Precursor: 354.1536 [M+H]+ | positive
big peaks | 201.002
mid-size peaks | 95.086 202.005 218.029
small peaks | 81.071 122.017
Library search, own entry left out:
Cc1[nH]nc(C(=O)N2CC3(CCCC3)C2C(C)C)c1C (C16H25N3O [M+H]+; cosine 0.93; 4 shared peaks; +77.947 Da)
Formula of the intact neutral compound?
C18H24FNO3S
Give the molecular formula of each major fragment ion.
218.029 C8H9FNO3S+, 201.002 C8H6FO3S+, 95.086 C7H11+, 81.071 C6H9+
Identify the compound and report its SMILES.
S(C)(=O)(=O)c1ccc(F)c(C(=O)N2CCCC2C2CCCCC2)c1
Annotated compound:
2-cyclohexyl-1-(2-fluoro-5-methanesulfonylbenzoyl)pyrrolidine
MS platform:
Bruker timsTOF Pro 2
Energy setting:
40 eV
Collision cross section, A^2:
186.8
